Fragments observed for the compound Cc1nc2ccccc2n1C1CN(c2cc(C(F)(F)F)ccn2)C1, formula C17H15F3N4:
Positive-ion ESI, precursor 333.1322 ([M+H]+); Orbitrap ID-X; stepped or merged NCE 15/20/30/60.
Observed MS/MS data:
intense: 164.031,201.063 [C9H8F3N2+],333.132 [C17H16F3N4+]
moderate: 146.021 [C6H3F3N+],159.091 [C10H11N2+],173.032 [C7H4F3N2+],191.042
faint: 132.068 [C8H8N2+]
